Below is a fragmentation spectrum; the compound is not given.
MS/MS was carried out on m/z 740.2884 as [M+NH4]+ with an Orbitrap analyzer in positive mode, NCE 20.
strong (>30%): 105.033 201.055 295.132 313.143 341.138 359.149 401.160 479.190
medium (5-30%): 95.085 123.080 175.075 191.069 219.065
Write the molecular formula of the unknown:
C38H42O14
Identify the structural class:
Carboxylic acids and derivatives
What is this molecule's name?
Kansuinine B
Resolved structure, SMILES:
C=C1C(OC(=O)c2ccccc2)C(O)C(=O)C(C)(C)C2OC2C(C)C(=O)C2(OC(C)=O)C(C1OC(=O)c1ccccc1)C(OC(C)=O)C(C)(O)C2O
